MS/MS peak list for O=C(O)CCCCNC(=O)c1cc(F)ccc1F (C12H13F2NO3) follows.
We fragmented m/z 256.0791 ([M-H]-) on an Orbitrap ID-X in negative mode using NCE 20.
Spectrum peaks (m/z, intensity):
<pre>
{41.9980, 27} (CNO-);
{98.0607, 6} (C5H8NO-);
{113.0205, 34} (C6H3F2-);
{142.0505, 17} (C6H8NO3-);
{156.0263, 5} (C7H4F2NO-);
{218.0619, 5} (C12H9FNO2-);
{236.0730, 5} (C12H11FNO3-);
{256.0791, 100} (C12H12F2NO3-)
</pre>
